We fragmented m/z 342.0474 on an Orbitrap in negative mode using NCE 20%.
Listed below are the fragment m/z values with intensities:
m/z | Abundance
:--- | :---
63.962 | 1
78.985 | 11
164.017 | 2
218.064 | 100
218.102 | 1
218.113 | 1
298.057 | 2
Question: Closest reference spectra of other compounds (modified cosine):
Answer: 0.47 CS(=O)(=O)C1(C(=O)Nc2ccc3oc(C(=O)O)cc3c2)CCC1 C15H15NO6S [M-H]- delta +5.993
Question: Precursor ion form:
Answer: [M-H]-
Question: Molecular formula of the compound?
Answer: C14H17NO5S2
Question: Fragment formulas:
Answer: 218.064 C12H12NOS-, 78.985 CH3O2S-
Question: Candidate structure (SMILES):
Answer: CS(=O)(=O)c1ccc(CNC(=O)C2(C(=O)O)CC=CCC2)s1
